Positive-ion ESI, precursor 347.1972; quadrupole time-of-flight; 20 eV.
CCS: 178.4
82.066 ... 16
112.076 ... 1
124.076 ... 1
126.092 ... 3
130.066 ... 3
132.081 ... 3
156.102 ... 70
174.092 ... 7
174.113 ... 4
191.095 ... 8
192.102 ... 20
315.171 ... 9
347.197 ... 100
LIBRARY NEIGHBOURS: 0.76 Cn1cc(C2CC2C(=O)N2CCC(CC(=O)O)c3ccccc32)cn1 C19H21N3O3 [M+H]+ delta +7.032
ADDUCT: [M+H]+
NEUTRAL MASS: 346.1893
CANDIDATE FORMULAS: C19H26N2O4 (+1.9 ppm), C16H30ClF3O2 (+3.7 ppm), C17H23FN6O (-5.2 ppm); 38 CHNOPSFCl formulas within 10 ppm
FORMULA: C19H26N2O4
FRAGMENTS: 315.171 C18H23N2O3+, 192.102 C11H14NO2+, 191.095 C11H13NO2+, 156.102 C8H14NO2+, 82.066 C5H8N+
NEUTRAL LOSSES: CH4O (methanol) to 315.171
SMILES: CON1CCC(CC(=O)N2CCC(CC(=O)O)c3ccccc32)CC1
